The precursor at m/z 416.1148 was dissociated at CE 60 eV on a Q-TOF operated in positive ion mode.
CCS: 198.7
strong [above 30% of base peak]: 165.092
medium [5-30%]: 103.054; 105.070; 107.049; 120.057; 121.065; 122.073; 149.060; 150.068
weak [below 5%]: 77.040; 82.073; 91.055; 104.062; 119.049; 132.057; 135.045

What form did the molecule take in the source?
[M+Na]+
Best-fit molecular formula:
C19H23NO6S
Elucidated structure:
COc1cc(C)c(CN(C)S(=O)(=O)c2ccc3c(c2)OCCO3)cc1OC
